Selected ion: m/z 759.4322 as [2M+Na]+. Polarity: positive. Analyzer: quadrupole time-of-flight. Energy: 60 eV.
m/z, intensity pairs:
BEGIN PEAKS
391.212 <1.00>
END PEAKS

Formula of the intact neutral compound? C21H28N4O2
